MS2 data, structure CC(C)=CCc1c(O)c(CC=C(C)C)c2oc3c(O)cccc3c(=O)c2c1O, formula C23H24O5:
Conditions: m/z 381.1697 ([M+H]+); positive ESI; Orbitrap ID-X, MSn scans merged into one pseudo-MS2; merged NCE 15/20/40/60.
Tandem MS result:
# strong (30-100%)
269.0445 [C15H9O5+]	325.1069 [C19H17O5+]
# medium (5-30%)
103.0541	147.0438	381.1696 [C23H25O5+]
# weak (0-5%)
65.0385	91.0541 [C7H7+]	107.0126	115.0541	128.0619	129.0697	139.0541	145.0646	157.0646
